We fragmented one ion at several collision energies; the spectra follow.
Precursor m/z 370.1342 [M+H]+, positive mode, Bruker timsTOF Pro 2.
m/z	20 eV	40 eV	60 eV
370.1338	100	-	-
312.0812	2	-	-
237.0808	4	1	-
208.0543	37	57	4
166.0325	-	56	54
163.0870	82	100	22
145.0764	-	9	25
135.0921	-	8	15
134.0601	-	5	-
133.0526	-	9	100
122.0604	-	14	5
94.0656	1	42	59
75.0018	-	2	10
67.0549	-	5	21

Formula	C18H19N5O2S
Smiles	COc1ccc(-c2nsc(NC(=O)c3cnc(C)nc3C(C)C)n2)cc1
